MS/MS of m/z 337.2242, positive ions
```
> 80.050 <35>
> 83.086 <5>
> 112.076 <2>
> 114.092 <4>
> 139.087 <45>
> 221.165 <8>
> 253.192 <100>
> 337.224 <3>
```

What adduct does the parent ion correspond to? [M+H]+. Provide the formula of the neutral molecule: C17H28N4O3. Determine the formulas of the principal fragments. 253.192 C14H25N2O2+; 221.165 C13H21N2O+; 139.087 C7H11N2O+; 114.092 C6H12NO+; 83.086 C6H11+; 80.050 C5H6N+. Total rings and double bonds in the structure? 6. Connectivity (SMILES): COC1CC(c2nnc(C)o2)N(CC(=O)N(C)C2CCCCC2)C1. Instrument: Bruker timsTOF Pro 2. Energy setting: 20/40/60 eV combined. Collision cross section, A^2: 183.3.
